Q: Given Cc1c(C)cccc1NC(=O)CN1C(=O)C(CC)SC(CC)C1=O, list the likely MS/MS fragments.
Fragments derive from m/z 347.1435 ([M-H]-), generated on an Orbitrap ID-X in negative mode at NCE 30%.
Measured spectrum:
41.9980,9.0 [CNO-]
130.0321,3.7 [C5H8NOS-]
136.0756,3.2 [C8H10NO-]
137.0471,34.9 [C7H7NO2-]
138.0912,4.1 [C8H12NO-]
143.0524,27.1 [C7H11OS-]
152.0704,83.2 [C8H10NO2-]
166.0859,86.1 [C9H12NO2-]
175.0862,4.6 [C10H11N2O-]
177.1020,2.9 [C10H13N2O-]
184.0963,14.2
203.0809,41.7 [C11H11N2O2-]
220.0784,3.0
277.0995,23.9
289.0634,4.3
313.1535,100.0 [C18H21N2O3-]
